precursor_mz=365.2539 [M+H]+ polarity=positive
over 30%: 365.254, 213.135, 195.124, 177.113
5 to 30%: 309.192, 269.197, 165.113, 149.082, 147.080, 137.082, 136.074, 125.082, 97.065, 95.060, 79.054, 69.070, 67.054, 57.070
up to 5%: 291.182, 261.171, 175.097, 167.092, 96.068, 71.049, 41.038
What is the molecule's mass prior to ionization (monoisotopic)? 364.2474
Which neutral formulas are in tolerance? C14H33ClN8O (+0.1 ppm), C13H33N8O2P (+0.6 ppm), C17H34F2N4S (-1.6 ppm), C19H32N4O3 (-2.2 ppm), C17H31F3N4O (+4.5 ppm); 10 CHNOPSFCl formulas within 5 ppm
What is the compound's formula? C19H32N4O3
Ion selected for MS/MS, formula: C19H33N4O3+
Can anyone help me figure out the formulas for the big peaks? 195.124 C9H15N4O+; 177.113 C9H13N4+; 97.065 C6H9O+
Deduced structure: C1(c2nnc(N3CC(C)OC4(CCOCC4)C3)n2CC(C)C)CCCO1
Instrument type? Orbitrap ID-X
Which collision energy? stepped or merged NCE 20/45/60
